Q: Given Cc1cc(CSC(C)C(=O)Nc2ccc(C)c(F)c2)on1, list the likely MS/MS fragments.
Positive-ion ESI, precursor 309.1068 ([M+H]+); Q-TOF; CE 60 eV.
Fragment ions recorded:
productMz = [96.0443, 111.0479, 68.0495, 82.0652, 137.0635, 136.0559, 109.0448, 124.0556, 126.0712, 128.0167, 152.0872, 110.0510, 117.0576, 115.0541, 100.0215, 125.0635]
intensity = [100, 16, 14, 11, 10, 8, 8, 8, 6, 6, 5, 4, 4, 4, 3, 3]
Collision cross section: 166.5
